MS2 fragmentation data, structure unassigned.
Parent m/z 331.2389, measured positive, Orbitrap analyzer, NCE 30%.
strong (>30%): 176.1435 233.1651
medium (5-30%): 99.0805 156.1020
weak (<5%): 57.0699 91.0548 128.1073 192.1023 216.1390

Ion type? [M+H]+
What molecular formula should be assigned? C20H30N2O2
Structural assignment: CC(C)(C)CC(=O)NCC(=O)N1CCCC1CCc1ccccc1
